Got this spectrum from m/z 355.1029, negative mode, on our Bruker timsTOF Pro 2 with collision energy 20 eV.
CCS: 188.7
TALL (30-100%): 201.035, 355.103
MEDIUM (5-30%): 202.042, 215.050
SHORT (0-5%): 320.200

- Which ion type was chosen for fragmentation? [M-H]-
- Calc. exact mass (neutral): 356.1107
- From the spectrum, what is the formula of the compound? C18H17FN4OS
- Fragment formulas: 202.042 C10H5FN3O-
- Output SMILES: CN(C)C(CNc1oc(-c2ccccc2F)nc1C#N)c1cccs1
